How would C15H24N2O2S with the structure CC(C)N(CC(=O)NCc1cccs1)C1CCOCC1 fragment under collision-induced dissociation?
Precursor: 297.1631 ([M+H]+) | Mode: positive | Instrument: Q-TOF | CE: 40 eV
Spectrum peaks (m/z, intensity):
large (above 30% of base peak) at m/z 97.0109.
medium (5-30%) at m/z 112.1124	156.1389.
small (below 5%) at m/z 70.0653	72.0806	114.0915.
CCS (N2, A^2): 171.8
